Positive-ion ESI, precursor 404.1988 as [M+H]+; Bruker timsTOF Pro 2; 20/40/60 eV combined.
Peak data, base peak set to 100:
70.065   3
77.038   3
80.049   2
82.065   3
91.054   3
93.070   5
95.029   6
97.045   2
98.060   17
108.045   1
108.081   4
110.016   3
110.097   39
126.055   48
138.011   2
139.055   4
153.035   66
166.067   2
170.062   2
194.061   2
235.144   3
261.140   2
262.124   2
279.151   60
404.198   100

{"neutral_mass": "403.1907", "precursor_ion": "C21H27FN3O4+", "fragments": "279.151 C15H20FN2O2+, 153.035 C8H6FO2+, 126.055 C6H8NO2+, 110.097 C7H12N+, 98.060 C5H8NO+", "diagnostic_ions": "77.038 = phenyl; 70.065 = pyrrolinium (proline/pyrrolidine immonium)", "formula": "C21H26FN3O4", "rdbe": "10", "groups": "amide, lactam, methoxy, benzene ring, piperidine, aryl fluoride", "name": "5-fluoro-2-methoxy-N-{5-[2-(2-oxopyrrolidin-3-yl)acetyl]-5-azaspiro[2.5]octan-7-yl}benzamide", "smiles": "COc1ccc(F)cc1C(=O)NC1CN(C(=O)CC2CCNC2=O)CC2(CC2)C1"}
